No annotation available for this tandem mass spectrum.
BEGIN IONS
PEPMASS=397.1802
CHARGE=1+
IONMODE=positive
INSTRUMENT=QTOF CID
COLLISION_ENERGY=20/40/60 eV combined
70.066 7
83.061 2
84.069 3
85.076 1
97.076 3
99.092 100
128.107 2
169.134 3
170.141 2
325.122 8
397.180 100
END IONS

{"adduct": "[M+H]+", "formula": "C19H28N2O5S", "smiles": "c1(C(=O)O)ccc(C(C)C)c(S(=O)(=O)N2CCN(CC3CCOC3)CC2)c1"}
